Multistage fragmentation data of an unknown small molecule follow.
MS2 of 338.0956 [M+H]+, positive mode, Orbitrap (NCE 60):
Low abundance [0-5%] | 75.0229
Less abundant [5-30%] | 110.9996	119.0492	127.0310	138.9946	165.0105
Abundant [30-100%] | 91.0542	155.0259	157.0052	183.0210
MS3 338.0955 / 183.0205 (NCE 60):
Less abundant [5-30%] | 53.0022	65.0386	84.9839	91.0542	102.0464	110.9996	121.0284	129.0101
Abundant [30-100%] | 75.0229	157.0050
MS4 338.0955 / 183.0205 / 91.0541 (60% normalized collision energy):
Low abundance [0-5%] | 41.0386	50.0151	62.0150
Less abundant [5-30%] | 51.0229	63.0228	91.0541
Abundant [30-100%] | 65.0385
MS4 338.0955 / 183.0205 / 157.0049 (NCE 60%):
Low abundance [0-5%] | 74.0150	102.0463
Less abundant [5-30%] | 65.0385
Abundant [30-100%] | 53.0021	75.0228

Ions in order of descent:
C17H18ClFNO3+, minus C8H10FNO gives C9H8ClO2+, minus C2HClO2 gives C7H7+
C17H18ClFNO3+, minus C8H10FNO gives C9H8ClO2+, minus C2H2 gives C7H6ClO2+
Suggest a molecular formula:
C17H17ClFNO3
Give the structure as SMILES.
OC(CNCc1cc(Cl)c2c(c1)OCCO2)c1ccccc1F
